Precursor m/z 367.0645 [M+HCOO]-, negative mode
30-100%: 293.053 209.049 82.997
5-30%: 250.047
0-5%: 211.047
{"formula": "C14H15ClN4OS", "smiles": "CC(NC(=O)N1CCc2cc(Cl)ccc2C1)c1csnn1", "instrument": "Bruker timsTOF Pro 2", "collision_energy": "20/40/60 eV combined", "ccs": "184.7"}
